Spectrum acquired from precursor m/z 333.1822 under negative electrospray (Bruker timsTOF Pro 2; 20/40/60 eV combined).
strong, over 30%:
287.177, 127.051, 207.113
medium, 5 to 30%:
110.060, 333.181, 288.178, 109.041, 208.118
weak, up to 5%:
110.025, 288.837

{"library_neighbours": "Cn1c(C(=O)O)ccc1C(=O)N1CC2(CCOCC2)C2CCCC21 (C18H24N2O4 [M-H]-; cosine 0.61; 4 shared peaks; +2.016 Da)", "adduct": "[M+HCOO]-", "formula": "C17H24N2O2", "precursor_ion": "C18H25N2O4-", "neutral_losses": "CH2O2 (formic acid from the adduct) to 287.177", "groups": "amide", "smiles": "O=C(NC1CC=CCC1)C1CC1C(=O)NC1CC=CCC1"}
